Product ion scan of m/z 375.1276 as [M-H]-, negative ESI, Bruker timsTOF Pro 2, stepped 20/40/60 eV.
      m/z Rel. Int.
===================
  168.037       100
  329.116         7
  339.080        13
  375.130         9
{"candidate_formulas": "C18H18F2N4O3 (+0.5 ppm), C21H17FN4O2 (+3.5 ppm), C17H22F2O7 (+4.0 ppm), C15H28Cl2F2N2S (+8.1 ppm); 114 CHNOPSFCl formulas within 10 ppm", "formula": "C18H18F2N4O3", "groups": "amide; methoxy; benzene ring; pyridine", "smiles": "COc1ccc(CCNC(=O)c2ccc3nnc(C(F)F)n3c2)cc1OC"}
